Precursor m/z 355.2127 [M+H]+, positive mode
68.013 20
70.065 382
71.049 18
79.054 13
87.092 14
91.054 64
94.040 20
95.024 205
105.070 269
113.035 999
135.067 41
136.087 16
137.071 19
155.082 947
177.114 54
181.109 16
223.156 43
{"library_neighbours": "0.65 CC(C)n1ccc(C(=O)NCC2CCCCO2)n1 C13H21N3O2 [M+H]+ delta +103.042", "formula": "C20H26N4O2", "smiles": "CC(C)n1cnc(C(=O)NC2CCN(C(=O)CCc3ccccc3)C2)c1", "instrument": "Orbitrap ID-X", "collision_energy": "60% (normalized)"}
